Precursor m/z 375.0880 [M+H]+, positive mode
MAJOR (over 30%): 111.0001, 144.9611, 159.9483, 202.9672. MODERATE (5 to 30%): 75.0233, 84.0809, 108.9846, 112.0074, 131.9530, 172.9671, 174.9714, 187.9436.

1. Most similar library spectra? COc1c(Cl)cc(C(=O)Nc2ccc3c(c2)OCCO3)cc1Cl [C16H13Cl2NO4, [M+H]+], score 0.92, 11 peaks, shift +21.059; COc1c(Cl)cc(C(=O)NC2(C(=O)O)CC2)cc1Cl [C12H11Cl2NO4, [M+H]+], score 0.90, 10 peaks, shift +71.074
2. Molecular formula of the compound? C16H20Cl2N2O4
3. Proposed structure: CCOC(=O)N1CCC(NC(=O)c2cc(Cl)c(OC)c(Cl)c2)CC1
4. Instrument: Bruker timsTOF Pro 2
5. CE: 60 eV
6. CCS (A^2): 188.1
